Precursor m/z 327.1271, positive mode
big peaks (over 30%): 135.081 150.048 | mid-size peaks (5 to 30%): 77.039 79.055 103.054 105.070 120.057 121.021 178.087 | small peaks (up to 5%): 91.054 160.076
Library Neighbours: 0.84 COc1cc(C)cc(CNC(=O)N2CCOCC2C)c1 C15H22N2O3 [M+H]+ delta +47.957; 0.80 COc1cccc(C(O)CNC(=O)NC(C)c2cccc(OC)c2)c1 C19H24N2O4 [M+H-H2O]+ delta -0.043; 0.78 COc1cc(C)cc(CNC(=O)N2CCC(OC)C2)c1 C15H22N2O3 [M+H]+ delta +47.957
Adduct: [M+H]+
Neutral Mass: 326.1190
Formula: C14H16F2N4O3
Fragments: 150.048 C4H6F2N3O+; 135.081 C9H11O+; 121.021 C3H3F2N2O+; 105.070 C8H9+; 103.054 C8H7+; 91.054 C7H7+; 79.055 C6H7+; 77.039 C6H5+
Name: 3-{[3-(difluoromethyl)-1,2,4-oxadiazol-5-yl]methyl}-1-[2-(3-methoxyphenyl)ethyl]urea
Smiles: O(C)c1cccc(CCNC(=O)NCc2nc(C(F)F)no2)c1
Instrument: Bruker timsTOF Pro 2
Collision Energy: stepped 20/40/60 eV
Ccs: 164.1
